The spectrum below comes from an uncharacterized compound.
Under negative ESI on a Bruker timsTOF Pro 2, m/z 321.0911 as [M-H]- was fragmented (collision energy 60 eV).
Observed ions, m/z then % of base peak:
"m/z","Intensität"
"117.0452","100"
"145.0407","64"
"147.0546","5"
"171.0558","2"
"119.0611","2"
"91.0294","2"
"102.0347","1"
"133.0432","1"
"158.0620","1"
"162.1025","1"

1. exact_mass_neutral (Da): 322.0987
2. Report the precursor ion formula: C15H17N2O4S-
3. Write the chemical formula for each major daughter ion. 147.0546 C8H7N2O-, 145.0407 C8H5N2O-, 117.0452 C7H5N2-
4. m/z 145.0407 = C8H5N2O-
5. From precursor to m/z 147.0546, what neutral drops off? C7H10O3S
6. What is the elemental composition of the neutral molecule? C15H18N2O4S
7. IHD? 8
8. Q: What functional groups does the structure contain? amide, lactam, benzene ring
9. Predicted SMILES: CS(=O)(=O)CC1(CC(=O)N2CC(=O)Nc3ccccc32)CC1
